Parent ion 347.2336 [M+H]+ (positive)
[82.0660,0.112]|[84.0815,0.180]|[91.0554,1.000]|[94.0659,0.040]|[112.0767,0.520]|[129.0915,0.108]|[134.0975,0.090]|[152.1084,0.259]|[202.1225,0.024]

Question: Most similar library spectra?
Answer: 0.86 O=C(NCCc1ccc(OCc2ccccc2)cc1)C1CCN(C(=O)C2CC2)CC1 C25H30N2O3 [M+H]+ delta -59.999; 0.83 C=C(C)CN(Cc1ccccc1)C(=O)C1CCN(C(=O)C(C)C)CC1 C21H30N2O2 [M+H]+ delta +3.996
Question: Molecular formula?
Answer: C20H30N2O3
Question: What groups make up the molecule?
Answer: amide, alcohol, benzene ring, piperidine
Question: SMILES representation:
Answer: CC(C)(C)C(=O)N1CCC(C(=O)N(CCO)Cc2ccccc2)CC1
Question: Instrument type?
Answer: Bruker timsTOF Pro 2
Question: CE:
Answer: 40 eV
Question: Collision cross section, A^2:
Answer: 183.4
